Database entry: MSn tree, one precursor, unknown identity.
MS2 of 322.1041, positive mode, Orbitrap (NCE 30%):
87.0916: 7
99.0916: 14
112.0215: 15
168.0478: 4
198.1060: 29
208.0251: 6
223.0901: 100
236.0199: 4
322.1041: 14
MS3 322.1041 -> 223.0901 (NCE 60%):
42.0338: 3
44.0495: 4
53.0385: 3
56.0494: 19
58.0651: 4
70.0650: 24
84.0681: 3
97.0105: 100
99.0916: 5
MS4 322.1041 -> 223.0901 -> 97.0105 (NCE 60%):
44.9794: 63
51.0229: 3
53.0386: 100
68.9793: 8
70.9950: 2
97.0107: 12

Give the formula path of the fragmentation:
C15H20N3OS2+ -(C4H5NS)-> C11H15N2OS+ -(C6H10N2O)-> C5H5S+
1. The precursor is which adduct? [M+H]+
2. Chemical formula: C15H19N3OS2
3. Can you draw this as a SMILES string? Cc1csc(CN2CCN(C(=O)Cc3cccs3)CC2)n1
